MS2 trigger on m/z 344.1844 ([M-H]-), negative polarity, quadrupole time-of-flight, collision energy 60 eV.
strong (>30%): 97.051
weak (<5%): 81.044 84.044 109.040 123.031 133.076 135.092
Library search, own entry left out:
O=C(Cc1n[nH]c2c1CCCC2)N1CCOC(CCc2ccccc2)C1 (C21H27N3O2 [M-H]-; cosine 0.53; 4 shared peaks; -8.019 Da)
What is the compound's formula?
C16H23N7O2
Loss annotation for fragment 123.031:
C12H19N3O
What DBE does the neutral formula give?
9
Structural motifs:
amide; lactam; imidazole
Output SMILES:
CCn1nc(C)nc1NC(=O)C1CCC(=O)N(C)C1c1nccn1C
